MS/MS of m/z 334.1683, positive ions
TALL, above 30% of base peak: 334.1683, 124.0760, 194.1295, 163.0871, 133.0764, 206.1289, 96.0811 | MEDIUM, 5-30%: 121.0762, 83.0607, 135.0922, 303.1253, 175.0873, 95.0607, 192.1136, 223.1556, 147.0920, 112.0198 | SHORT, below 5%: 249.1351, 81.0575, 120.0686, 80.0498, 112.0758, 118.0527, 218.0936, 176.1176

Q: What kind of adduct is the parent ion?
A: [M+H]+
Q: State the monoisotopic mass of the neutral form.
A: 333.1601
Q: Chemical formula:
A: C16H20FN5O2
Q: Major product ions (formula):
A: 163.0871 C9H11N2O+; 133.0764 C8H9N2+; 124.0760 C7H10NO+
Q: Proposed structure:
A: CN1C(=O)CCC(CNC(=O)c2cc(F)c[nH]2)C1c1nccn1C
Q: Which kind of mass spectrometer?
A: Bruker timsTOF Pro 2
Q: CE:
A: 20/40/60 eV combined
Q: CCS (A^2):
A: 178.1
